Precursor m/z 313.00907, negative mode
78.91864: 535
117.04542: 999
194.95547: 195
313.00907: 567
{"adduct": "[M-H]-", "neutral_mass": "314.0167", "formula": "C14H11BrN4", "precursor_ion": "C14H10BrN4-", "smiles": "c1cc(Br)ccc1-c1nnn(-c2ccccc2)c1N", "instrument": "Orbitrap ID-X", "collision_energy": "stepped or merged NCE 20/30/60"}
